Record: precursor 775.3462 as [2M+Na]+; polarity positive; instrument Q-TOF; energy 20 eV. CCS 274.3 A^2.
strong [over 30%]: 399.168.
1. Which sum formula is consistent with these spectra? C23H24N2O3
2. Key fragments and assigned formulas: 399.168 C23H24N2NaO3+
